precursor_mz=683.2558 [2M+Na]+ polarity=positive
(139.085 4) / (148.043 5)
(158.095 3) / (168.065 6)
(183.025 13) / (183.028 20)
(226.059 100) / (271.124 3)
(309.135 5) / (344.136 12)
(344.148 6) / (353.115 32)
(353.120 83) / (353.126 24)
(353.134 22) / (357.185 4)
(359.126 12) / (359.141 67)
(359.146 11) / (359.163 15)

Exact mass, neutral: 330.1328. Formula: C16H18N4O4. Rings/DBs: 10. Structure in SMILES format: Cc1cccc(-n2cc(C(=O)N3CCOCC3CC(=O)O)nn2)c1. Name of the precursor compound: 2-{4-[1-(3-methylphenyl)-1H-1,2,3-triazole-4-carbonyl]morpholin-3-yl}acetic acid. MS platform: Bruker timsTOF Pro 2. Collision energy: 60 eV. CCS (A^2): 263.6.
